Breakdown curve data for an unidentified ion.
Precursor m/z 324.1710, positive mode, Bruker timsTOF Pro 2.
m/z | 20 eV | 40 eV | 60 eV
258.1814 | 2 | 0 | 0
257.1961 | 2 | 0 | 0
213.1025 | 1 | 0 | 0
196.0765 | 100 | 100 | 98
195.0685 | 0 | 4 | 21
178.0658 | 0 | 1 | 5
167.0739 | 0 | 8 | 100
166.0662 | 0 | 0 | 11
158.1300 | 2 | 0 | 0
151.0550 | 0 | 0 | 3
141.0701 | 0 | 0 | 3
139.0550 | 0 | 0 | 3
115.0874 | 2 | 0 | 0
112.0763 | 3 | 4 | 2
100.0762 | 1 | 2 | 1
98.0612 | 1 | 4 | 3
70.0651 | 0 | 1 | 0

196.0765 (C13H10NO+) rules the low-energy spectrum, and 167.0739 (C12H9N+) rules the high-energy one.
adduct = [M+H]+
fragments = 196.0765 C13H10NO+; 195.0685 C13H9NO+; 167.0739 C12H9N+; 166.0662 C12H8N+
formula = C19H21N3O2
smiles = O=C(NC1COC2(CNC2)C1)c1ccccc1Nc1ccccc1
name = N-{5-oxa-2-azaspiro[3.4]octan-7-yl}-2-(phenylamino)benzamide
